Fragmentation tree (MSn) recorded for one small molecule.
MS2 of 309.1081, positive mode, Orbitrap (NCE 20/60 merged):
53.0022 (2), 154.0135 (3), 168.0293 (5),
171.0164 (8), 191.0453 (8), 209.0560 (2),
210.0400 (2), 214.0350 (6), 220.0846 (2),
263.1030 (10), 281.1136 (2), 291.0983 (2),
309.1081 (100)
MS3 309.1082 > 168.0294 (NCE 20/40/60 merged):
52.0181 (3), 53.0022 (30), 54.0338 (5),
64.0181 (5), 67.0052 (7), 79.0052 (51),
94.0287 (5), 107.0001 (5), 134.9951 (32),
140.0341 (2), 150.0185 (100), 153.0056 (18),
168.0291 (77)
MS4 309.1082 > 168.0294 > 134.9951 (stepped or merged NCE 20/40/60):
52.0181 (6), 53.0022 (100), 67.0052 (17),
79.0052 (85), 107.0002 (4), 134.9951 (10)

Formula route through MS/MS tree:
C14H17N2O6+ -(C7H11NO2)-> C7H6NO4+ -(CH5O)-> C6HNO3+
Which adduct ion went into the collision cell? [M+H]+. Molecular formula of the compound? C14H16N2O6. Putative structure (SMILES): O(C)c1c2n(cc(C(=O)O)c1=O)CC1OCCC(C)N1C2=O.
